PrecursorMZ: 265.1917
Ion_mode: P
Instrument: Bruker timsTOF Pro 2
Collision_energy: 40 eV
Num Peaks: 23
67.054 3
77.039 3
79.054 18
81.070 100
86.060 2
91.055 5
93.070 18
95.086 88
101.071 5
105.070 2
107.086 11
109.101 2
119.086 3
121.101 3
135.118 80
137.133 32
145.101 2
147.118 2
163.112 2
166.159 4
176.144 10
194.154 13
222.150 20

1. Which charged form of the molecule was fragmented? [M+H]+
2. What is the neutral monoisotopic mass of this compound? 264.1838
3. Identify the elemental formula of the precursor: C15H25N2O2+
4. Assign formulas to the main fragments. 222.150 C13H20NO2+; 194.154 C12H20NO+; 137.133 C10H17+; 135.118 C10H15+; 95.086 C7H11+; 93.070 C7H9+; 81.070 C6H9+; 79.054 C6H7+
5. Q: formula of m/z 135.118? C10H15+
6. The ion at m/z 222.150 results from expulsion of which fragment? C2H5N
7. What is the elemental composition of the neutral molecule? C15H24N2O2
8. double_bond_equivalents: 5
9. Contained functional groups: amide; lactam
10. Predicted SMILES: CN1CN(C(=O)C2CCC3CCCCC3C2)CC1=O
